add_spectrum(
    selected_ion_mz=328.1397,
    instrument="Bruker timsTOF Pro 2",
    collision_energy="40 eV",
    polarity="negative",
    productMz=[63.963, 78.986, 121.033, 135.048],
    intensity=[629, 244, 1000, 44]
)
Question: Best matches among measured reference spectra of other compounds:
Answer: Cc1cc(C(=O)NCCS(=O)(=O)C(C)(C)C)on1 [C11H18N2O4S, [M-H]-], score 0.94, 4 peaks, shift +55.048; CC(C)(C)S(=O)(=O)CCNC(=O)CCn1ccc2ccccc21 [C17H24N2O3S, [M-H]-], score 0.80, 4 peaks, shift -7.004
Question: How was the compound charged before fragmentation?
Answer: [M-H]-
Question: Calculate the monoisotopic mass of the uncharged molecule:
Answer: 329.1461
Question: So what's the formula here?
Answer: C16H24FNO3S
Question: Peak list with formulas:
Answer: 121.033 C4H9O2S-; 78.986 CH3O2S-; 63.963 O2S-
Question: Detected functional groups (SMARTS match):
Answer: amide, sulfone, benzene ring, aryl fluoride
Question: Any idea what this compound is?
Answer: 2-(4-fluorophenyl)-2-methyl-N-[2-(2-methylpropane-2-sulfonyl)ethyl]propanamide
Question: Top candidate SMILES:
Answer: CC(C)(C(=O)NCCS(=O)(=O)C(C)(C)C)c1ccc(F)cc1
